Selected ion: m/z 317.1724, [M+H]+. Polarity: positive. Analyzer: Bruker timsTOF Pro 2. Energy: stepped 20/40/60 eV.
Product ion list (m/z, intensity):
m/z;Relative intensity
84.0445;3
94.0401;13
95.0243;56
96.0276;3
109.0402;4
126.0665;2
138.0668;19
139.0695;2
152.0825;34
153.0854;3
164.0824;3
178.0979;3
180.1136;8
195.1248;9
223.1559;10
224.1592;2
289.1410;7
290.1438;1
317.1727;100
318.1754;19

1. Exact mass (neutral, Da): 316.1648
2. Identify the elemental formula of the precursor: C15H21N6O2+
3. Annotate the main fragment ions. 152.0825 C7H10N3O+, 138.0668 C6H8N3O+, 95.0243 C4H3N2O+
4. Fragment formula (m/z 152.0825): C7H10N3O+
5. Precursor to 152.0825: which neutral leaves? C8H11N3O
6. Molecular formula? C15H20N6O2
7. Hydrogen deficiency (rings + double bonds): 9
8. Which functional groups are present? amide; aniline nitrogen; piperazine; pyrazole; pyrimidine
9. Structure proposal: c1(OCC)cc(C)nc(N2CCN(C(=O)c3cc[nH]n3)CC2)n1
